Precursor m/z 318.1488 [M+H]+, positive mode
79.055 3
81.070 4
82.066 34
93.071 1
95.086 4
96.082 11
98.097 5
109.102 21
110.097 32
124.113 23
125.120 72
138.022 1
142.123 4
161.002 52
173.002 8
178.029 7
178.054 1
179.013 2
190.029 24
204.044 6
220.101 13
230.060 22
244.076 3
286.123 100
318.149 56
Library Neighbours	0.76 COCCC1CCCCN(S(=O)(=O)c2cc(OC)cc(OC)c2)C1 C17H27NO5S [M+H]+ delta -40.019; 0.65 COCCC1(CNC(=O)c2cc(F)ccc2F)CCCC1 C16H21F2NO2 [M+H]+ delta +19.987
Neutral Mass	317.1409
Candidate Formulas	C11H17F2N7O2 (+1.1 ppm), C13H23N3O4S (+1.9 ppm), C17H15N7 (+8.3 ppm), C9H25ClN5O3P (+10.0 ppm); 42 CHNOPSFCl formulas within 10 ppm
Formula	C13H23N3O4S
Smiles	COCCC1CCCCN(S(=O)(=O)c2c(N)noc2C)C1
Instrument	Bruker timsTOF Pro 2
Collision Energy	20/40/60 eV combined
Ccs	164.5
